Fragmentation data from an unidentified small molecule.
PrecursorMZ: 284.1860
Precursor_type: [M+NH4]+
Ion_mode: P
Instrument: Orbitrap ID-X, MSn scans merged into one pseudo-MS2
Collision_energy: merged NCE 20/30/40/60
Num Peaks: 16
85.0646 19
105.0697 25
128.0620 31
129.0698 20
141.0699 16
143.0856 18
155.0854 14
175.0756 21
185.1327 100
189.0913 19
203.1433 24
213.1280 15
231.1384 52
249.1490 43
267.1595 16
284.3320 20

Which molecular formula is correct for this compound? C15H22O4. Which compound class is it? Lipids and lipid-like molecules > Prenol lipids > Terpene lactones. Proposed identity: britannilactone. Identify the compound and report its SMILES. C=C1C(=O)OC2CC(C)=C(C(C)CCCO)C(O)C12. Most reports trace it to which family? Asteraceae.
